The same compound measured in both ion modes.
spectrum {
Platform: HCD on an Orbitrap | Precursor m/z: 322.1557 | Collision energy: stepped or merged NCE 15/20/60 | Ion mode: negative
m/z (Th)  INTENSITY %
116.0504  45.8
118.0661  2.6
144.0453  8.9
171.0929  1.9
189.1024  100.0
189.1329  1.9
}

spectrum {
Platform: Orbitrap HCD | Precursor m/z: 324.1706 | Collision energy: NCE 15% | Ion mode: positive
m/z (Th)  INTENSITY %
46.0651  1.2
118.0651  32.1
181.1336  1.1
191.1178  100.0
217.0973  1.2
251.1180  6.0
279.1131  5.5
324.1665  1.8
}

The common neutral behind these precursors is 323.1630 from 322.1557 as [M-H]-, 323.1633 from 324.1706 as [M+H]+.
1. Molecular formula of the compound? C19H21N3O2
2. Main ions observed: from the [M-H]- precursor, 189.1024 C11H13N2O-; 144.0453 C9H6NO-; 116.0504 C8H6N-
3. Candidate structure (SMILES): N(CC)C(=O)C1Cc2ccccc2N1C(=O)NCc1ccccc1
